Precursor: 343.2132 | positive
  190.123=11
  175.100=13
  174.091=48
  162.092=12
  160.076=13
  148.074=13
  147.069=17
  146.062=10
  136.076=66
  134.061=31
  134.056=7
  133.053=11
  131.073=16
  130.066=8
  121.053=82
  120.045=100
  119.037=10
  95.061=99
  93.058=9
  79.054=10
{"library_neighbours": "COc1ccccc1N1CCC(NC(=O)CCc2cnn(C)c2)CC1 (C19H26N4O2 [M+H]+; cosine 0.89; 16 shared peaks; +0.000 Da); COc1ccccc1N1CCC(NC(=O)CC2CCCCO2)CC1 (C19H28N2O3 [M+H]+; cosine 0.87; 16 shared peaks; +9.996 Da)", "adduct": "[M+NH4]+", "neutral_mass": "325.1790", "formula": "C19H23N3O2", "smiles": "COc1cncc(CN2CCc3c(cccc3NC(C)=O)C2)c1C", "instrument": "Bruker timsTOF Pro 2", "collision_energy": "60 eV", "ccs": "181.2"}
